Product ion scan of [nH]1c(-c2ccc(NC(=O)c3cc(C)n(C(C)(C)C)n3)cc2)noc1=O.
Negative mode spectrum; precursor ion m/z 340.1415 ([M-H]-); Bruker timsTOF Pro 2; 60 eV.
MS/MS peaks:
strong (>30%): 176.0465 [C8H6N3O2-] 158.0360 [C8H4N3O-] 132.0566 [C7H6N3-] 131.0488 81.0457 [C4H5N2-]
medium (5-30%): 239.0587 157.0409 155.0499 142.0408 133.0405 [C7H5N2O-] 121.0766 [C7H9N2-] 80.0507
CCS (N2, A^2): 199.7
